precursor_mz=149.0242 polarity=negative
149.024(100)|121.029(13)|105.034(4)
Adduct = [M-H]-
Formula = C8H6O3
Neutral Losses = CO (carbon monoxide) to 121.029, CO2 (carbon dioxide) to 105.034
Smiles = C(=O)(C(=O)O)c1ccccc1
Name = Benzoylformic acid
Instrument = Orbitrap ID-X, MSn scans merged into one pseudo-MS2
Collision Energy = NCE 15/20/40/60 merged
